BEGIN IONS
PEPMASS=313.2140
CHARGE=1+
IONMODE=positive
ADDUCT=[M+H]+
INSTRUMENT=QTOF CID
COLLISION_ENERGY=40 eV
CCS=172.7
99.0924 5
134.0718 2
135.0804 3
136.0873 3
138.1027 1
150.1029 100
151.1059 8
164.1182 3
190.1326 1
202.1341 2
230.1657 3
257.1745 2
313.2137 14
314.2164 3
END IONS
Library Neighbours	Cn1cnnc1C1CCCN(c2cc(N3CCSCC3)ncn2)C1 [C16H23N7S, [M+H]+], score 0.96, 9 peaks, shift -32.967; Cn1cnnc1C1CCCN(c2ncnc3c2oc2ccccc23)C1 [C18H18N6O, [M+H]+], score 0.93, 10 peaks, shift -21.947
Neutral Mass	312.2062
Formula	C17H24N6
Smiles	Cc1nc2c(c(N3CCCC(c4nncn4C)C3)n1)CCCC2
